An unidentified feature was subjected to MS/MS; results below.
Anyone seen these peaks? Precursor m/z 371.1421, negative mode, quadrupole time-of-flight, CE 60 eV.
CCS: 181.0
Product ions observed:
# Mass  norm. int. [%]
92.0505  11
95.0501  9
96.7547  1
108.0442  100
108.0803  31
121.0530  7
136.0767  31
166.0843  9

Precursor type [M+HCOO]-; M(neutral) = 371.1421 - 44.9982 = 326.1439 Da.
Searched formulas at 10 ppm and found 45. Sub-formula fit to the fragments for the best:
C14H22F4N2S -0.3 ppm, 99%
C16H20F2N2O3 -0.9 ppm, 99%
C11H18N8O4 -3.7 ppm, 99%
C14H17F3N6 -8.5 ppm, 99%
Equal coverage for C16H20F2N2O3 and C11H18N8O4 in the MS/MS; the formula we report is C16H20F2N2O3 (-0.9 ppm, RDBE 7).
Top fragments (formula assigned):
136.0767 C8H10NO-, loss of C9H11F2NO4
121.0530 C7H7NO-, loss of C10H14F2NO4
108.0803 C7H10N-, loss of C10H11F2NO5
108.0442 C6H6NO-, loss of C11H15F2NO4
95.0501 C6H7O-, loss of C11H14F2N2O4
92.0505 C6H6N-, loss of C11H15F2NO5
This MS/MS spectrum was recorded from Cc1cc(C2(C(=O)NC3CC4C(C3)C4(F)F)CCOCC2)on1, which has the formula C16H20F2N2O3.
